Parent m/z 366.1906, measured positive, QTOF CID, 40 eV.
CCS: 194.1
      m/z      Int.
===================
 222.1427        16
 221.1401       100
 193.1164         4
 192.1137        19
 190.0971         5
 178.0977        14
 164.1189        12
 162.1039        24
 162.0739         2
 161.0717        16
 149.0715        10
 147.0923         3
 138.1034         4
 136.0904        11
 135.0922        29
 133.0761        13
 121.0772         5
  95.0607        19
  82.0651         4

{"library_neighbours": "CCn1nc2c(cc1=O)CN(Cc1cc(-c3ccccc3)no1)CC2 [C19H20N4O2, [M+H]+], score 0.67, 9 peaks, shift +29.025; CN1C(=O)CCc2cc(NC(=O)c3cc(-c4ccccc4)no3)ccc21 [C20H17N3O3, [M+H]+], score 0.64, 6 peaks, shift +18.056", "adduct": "[M+Na]+", "formula": "C18H25N5O2", "fragments": "221.1401 C11H17N4O+, 192.1137 C10H14N3O+, 178.0977 C9H12N3O+, 162.1039 C9H12N3+, 161.0717 C9H9N2O+, 135.0922 C8H11N2+, 133.0761 C8H9N2+, 95.0607 C5H7N2+", "smiles": "N(C)C(=O)C1CN(Cc2noc3c2CCCC3)CC1c1cnn(C)c1"}
